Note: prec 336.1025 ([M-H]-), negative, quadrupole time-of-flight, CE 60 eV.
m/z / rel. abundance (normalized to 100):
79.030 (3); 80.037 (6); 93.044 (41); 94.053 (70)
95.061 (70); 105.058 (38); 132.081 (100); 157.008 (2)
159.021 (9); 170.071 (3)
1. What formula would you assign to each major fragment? 132.081 C9H10N-, 95.061 C5H7N2-, 93.044 C5H5N2-
2. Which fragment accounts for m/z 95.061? C5H7N2-
3. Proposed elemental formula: C15H19N3O4S
4. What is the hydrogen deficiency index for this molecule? 8
5. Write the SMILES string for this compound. Cc1c(S(=O)(=O)N(C)c2cccc(CCC(=O)O)c2)cnn1C
